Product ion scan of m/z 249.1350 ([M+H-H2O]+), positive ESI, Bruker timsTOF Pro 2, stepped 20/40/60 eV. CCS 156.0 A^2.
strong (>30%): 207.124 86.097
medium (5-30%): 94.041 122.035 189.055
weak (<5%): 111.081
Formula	C12H18N4O3
Precursor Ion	C12H17N4O2+
Fragments	207.124 C10H15N4O+, 122.035 C5H4N3O+, 111.081 C7H11O+, 94.041 C4H4N3+, 86.097 C5H12N+
Smiles	CCC(CC)(CC(=O)O)NC(=O)c1nccnc1N
